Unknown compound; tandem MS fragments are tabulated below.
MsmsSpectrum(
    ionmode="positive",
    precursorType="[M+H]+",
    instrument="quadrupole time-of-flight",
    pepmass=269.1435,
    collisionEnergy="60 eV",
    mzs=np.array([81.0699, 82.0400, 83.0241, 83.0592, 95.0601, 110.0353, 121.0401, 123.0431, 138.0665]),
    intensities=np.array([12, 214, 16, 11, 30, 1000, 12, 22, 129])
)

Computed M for [M+H]+: 269.1435 - 1.0073 = 268.1362
Formula: C12H20N4OS, +1.6 ppm, RDBE 5 (one of 17 candidates at 10 ppm).
Peak-by-peak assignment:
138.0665 C6H8N3O+, loss of C6H13NS
110.0353 C4H4N3O+, loss of C8H17NS
95.0601 C5H7N2+, loss of C7H14N2OS
82.0400 C3H4N3+, loss of C9H17NOS
The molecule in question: N-(1-ethyl-1H-pyrazol-4-yl)-2,6-dimethylthiomorpholine-4-carboxamide (C12H20N4OS), SMILES c1c(NC(=O)N2CC(C)SC(C)C2)cnn1CC.
